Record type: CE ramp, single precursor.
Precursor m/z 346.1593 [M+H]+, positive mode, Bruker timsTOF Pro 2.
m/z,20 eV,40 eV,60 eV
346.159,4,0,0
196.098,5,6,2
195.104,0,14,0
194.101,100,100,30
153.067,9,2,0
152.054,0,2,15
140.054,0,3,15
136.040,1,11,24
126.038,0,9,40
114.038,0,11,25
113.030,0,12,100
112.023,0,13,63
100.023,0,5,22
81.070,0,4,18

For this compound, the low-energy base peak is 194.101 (C11H16NS+) and the high-energy base peak is 113.030 (C5H7NS+).
{"fragments": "194.101 C11H16NS+, 152.054 C8H10NS+, 140.054 C7H10NS+, 136.040 C7H6NO2+, 126.038 C6H8NS+, 113.030 C5H7NS+, 112.023 C5H6NS+, 100.023 C4H6NS+", "formula": "C18H23N3O2S", "smiles": "Cc1csc(C2(NC(=O)c3c[nH]c(C)cc3=O)CCCCCC2)n1"}
